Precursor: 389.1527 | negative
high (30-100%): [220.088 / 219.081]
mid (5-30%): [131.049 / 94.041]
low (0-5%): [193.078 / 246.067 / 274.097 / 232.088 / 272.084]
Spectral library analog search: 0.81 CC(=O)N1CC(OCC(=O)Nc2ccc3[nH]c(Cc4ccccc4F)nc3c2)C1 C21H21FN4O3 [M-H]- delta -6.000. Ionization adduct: [M-H]-. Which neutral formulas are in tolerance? C21H19FN6O (-1.2 ppm), C18H25F3N2O2S (+2.8 ppm), C12H28ClFN6O3S (-4.2 ppm), C15H24ClFN6O3 (+4.4 ppm), C23H25ClF2O (+9.7 ppm); 121 CHNOPSFCl formulas within 10 ppm. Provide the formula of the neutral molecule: C21H19FN6O. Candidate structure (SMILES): O=C(CCNc1ncccn1)Nc1ccc2[nH]c(Cc3ccccc3F)nc2c1. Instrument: Bruker timsTOF Pro 2. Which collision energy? 60 eV. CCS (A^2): 199.6.
